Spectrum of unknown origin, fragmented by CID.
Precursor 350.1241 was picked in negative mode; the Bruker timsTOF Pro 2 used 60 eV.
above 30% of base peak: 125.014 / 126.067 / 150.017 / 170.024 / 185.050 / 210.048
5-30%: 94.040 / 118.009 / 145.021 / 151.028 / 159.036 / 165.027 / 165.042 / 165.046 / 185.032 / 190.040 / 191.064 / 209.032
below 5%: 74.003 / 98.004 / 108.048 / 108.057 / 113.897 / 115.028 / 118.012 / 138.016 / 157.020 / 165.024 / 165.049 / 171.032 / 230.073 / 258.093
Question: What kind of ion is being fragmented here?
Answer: [M-H]-
Question: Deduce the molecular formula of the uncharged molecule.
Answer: C16H16F3N5O
Question: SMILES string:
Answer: c1(C#N)ccc(C(F)(F)F)c(NC2CCc3nc(COC)nn3C2)c1
